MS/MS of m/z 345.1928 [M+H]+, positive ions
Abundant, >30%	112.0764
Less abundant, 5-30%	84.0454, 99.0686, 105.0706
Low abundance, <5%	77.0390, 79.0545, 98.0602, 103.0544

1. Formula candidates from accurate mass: C15H25FN4O4 (-1.3 ppm), C18H24N4O3 (+2.0 ppm), C9H29N8O2PS (-4.8 ppm), C13H24F4N4O2 (+5.8 ppm), C15H25F5N2O (-9.2 ppm); 43 CHNOPSFCl formulas within 10 ppm
2. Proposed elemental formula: C18H24N4O3
3. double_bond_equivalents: 9
4. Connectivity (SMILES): Cc1cccc(CNC(=O)CN2CCOC(C)C2c2nc(C)no2)c1
5. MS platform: Bruker timsTOF Pro 2
6. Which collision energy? 60 eV
7. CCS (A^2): 184.1
